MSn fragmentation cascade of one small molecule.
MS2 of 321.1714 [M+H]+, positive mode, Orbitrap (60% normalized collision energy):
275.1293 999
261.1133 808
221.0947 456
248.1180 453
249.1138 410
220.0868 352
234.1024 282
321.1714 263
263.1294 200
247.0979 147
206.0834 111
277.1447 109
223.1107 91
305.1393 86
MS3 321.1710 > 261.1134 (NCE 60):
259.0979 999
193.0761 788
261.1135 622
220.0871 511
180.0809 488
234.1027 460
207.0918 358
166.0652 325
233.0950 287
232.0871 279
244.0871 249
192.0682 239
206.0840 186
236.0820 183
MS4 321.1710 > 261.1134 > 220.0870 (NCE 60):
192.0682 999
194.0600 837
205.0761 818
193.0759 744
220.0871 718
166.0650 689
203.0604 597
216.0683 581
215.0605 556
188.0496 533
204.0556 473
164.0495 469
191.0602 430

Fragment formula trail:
C19H21N4O+ -(C3H8O)-> C16H13N4+ -(C2H3N)-> C14H10N3+
1. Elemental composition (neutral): C19H20N4O
2. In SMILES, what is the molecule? c1cccc2cc(N3CCOCC3)nc(-c3ccc(NC)nc3)c12
